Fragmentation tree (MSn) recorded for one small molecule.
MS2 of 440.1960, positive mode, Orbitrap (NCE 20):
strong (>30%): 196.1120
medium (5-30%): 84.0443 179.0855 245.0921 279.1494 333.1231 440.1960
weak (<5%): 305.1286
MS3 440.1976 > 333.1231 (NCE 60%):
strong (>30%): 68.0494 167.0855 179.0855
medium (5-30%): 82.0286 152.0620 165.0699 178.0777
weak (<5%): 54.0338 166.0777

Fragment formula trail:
C27H26N3O3+ -(C7H9N)-> C20H17N2O3+
Q: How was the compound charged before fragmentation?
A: [M+H]+
Q: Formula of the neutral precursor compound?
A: C27H25N3O3
Q: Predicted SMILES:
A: Cc1cccc(N2C(=O)NC(CCC(=O)N3Cc4ccccc4-c4ccccc4C3)C2=O)c1
